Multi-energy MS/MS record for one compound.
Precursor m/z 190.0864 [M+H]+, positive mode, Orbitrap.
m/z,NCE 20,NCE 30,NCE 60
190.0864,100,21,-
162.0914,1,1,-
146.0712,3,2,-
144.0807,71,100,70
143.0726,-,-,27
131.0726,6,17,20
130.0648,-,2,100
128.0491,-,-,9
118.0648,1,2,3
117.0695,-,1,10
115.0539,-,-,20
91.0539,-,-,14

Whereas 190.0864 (C11H12NO2+) is the most intense fragment under gentle conditions, 130.0648 (C9H8N+) prevails under harsh ones.
Give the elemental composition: C11H11NO2. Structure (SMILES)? Cc1cc2ccccc2n1CC(=O)O.
